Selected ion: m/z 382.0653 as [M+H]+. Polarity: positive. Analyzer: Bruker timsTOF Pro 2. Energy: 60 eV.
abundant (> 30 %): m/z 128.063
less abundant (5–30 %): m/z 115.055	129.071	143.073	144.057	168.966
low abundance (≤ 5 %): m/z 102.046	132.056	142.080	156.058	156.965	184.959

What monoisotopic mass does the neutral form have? 381.0576. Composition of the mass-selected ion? C17H21BrNO4+. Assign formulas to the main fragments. 168.966 C7H6Br+; 144.057 C10H8O+; 143.073 C10H9N+; 129.071 C10H9+; 128.063 C10H8+. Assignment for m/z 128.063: C10H8+. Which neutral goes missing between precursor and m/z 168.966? C10H15NO4. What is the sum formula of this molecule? C17H20BrNO4. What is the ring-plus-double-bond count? 8. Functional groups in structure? carboxylic acid, amide, methoxy, benzene ring, pyrrolidine, aryl bromide. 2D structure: c1cc(C2CN(C(=O)C(OC)C3CC3)CC2C(=O)O)ccc1Br.
